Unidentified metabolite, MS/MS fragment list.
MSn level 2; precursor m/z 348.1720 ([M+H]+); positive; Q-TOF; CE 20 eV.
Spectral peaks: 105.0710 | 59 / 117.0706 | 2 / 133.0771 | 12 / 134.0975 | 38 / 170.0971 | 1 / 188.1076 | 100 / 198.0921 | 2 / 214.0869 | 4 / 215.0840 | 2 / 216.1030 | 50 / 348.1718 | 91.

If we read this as [M+H]+, the neutral should be 348.1720 - 1.0073 = 347.1647 Da.
49 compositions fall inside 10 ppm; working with C21H21N3O2 (+3.9 ppm; RDBE 13).
Identify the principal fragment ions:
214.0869 C13H12NO2+, loss of C8H10N2
188.1076 C12H14NO+, loss of C9H8N2O
134.0975 C9H12N+, loss of C12H10N2O2
133.0771 C8H9N2+, loss of C13H13NO2
105.0710 C8H9+, loss of C13H13N3O2
Substructures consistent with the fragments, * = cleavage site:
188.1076 *C1CC(=O)N(CCc2ccccc2)C1
134.0975 *CN(*)CCc1ccccc1
105.0710 *CCc1ccccc1
It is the C21H21N3O2 compound drawn as Cc1ccc(-c2noc(C3CC(=O)N(CCc4ccccc4)C3)n2)cc1.
